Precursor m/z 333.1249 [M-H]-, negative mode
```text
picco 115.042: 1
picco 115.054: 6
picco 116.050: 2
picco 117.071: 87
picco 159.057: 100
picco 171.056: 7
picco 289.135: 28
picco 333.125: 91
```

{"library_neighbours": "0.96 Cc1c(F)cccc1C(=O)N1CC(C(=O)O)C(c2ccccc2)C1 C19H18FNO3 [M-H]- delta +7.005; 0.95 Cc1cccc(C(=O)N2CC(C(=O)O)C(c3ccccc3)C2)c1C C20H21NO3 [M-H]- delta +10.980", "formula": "C20H18N2O3", "rdbe": "13", "smiles": "N#CCc1cccc(C(=O)N2CC(C(=O)O)C(c3ccccc3)C2)c1", "instrument": "Bruker timsTOF Pro 2", "collision_energy": "20/40/60 eV combined", "ccs": "191.7"}
